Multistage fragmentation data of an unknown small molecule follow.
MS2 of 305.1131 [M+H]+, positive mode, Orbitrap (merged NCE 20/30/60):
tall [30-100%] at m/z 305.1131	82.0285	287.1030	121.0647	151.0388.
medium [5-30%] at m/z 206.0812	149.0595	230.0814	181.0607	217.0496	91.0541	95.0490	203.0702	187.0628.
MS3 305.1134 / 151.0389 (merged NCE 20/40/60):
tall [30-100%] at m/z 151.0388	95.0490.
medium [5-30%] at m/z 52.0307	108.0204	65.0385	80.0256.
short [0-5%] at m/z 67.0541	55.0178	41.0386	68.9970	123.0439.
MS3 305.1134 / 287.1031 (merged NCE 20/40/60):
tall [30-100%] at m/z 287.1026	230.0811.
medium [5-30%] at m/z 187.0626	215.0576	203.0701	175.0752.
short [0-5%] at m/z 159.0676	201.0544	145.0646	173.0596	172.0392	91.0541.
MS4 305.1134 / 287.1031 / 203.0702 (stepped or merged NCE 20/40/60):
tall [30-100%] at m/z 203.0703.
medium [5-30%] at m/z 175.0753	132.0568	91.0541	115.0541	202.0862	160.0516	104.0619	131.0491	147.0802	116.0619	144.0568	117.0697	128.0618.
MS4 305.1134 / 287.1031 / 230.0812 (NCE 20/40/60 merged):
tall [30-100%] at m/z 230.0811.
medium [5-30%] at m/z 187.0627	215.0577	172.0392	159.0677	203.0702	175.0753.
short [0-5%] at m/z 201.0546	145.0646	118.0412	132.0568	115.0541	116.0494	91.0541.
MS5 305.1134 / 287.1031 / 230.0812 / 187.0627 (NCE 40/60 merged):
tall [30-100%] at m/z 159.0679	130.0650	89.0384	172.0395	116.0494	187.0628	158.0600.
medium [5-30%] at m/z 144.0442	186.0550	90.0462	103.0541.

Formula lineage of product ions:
C15H17N2O5+, minus C7H10N2O2 gives C8H7O3+
C15H17N2O5+, minus H2O gives C15H15N2O4+, minus C2H3NO gives C13H12NO3+, minus C2H3O gives C11H9NO2+
Which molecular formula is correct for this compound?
C15H16N2O5
Q: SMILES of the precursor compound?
c1cc(C(C)=O)c(Oc2cc(=O)n(C)c(=O)n2C)cc1OC
